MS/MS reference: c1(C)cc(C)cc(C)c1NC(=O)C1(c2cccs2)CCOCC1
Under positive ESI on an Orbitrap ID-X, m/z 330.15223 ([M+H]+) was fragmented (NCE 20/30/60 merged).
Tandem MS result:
high: 167.05250 [C9H11OS+]. mid: 97.01041 [C5H5S+]	109.01044 [C6H5S+]	111.02605 [C6H7S+]	123.02606 [C7H7S+]	137.04181 [C8H9S+]	330.15255 [C19H24NO2S+]. low: 83.04883 [C5H7O+]	136.11196 [C9H14N+]	139.02112 [C7H7OS+]	149.04185 [C9H9S+].
